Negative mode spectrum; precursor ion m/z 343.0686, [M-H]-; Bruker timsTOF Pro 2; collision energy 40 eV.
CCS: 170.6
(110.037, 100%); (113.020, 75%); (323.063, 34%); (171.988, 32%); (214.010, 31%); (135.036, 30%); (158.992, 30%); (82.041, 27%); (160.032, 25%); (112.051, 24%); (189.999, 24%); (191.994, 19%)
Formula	C13H14F2N4O3S
Fragments	323.063 C13H12FN4O3S-; 171.988 C6H3FNO2S-; 158.992 C6H4FO2S-; 113.020 C6H3F2-; 82.041 C3H4N3-
Smiles	Cc1n[nH]c(C2OCCC2NS(=O)(=O)c2ccc(F)cc2F)n1
Name	2,4-difluoro-N-[(2R,3S)-2-(3-methyl-1H-1,2,4-triazol-5-yl)oxolan-3-yl]benzene-1-sulfonamide
